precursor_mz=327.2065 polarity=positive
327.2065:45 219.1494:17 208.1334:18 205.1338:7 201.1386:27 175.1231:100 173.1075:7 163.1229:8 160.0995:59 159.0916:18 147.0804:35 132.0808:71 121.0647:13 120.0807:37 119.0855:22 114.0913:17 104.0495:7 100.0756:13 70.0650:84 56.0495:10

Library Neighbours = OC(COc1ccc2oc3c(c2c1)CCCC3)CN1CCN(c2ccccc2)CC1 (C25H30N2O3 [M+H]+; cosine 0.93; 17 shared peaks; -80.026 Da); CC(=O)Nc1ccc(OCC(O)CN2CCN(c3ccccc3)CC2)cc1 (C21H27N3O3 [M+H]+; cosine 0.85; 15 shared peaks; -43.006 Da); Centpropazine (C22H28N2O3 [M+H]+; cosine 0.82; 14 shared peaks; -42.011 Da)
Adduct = [M+H]+
Neutral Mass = 326.1994
Candidate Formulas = C20H26N2O2 (-0.6 ppm), C15H29F3N2S (-3.5 ppm), C14H32Cl2N4 (-3.6 ppm), C13H23FN8O (+4.1 ppm); 13 CHNOPSFCl formulas within 5 ppm
Formula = C20H26N2O2
Precursor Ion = C20H27N2O2+
Rdbe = 9
Name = 1-(4-methylphenoxy)-3-(4-phenylpiperazin-1-yl)propan-2-ol
Smiles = Cc1ccc(OCC(O)CN2CCN(c3ccccc3)CC2)cc1
Instrument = Orbitrap ID-X
Collision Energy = 45% (normalized)
